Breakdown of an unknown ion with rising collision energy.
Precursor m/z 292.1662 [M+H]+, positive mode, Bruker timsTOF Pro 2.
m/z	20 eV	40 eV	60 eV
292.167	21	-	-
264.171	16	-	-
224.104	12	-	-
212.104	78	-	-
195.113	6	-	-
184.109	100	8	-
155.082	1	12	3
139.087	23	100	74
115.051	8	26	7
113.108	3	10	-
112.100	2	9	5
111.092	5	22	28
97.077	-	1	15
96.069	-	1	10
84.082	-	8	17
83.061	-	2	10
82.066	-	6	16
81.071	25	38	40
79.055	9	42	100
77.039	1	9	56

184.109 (C8H14N3O2+) dominates at low energy and 79.055 (C6H7+) at high energy.
fragments	264.171 C14H22N3O2+, 224.104 C10H14N3O3+, 212.104 C9H14N3O3+, 184.109 C8H14N3O2+, 155.082 C7H11N2O2+, 139.087 C7H11N2O+, 115.051 C4H7N2O2+, 113.108 C6H13N2+
formula	C15H21N3O3
smiles	O=C(C(=O)N1CCC12CCC2)N1CCN(C2CC2)C(=O)C1
